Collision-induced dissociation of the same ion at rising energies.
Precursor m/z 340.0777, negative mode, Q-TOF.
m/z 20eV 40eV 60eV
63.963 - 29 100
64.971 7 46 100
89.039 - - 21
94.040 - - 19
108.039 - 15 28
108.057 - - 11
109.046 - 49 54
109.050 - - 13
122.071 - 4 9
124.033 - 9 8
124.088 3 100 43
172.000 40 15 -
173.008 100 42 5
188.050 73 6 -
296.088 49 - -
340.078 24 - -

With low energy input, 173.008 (C7H6FO2S-) is the prominent product ion; with high energy input, 63.963 (O2S-) is.
adduct: [M-H]-
fragments: 296.088 C13H15FN3O2S-, 188.050 C6H10N3O2S-, 173.008 C7H6FO2S-, 124.088 C6H10N3-, 109.046 C7H6F-, 108.057 C5H6N3-, 108.039 C7H5F-, 94.040 C4H4N3-
formula: C14H16FN3O4S
smiles: CCN(c1cnn(C)c1)S(=O)(=O)c1cc(F)c(C)c(C(=O)O)c1
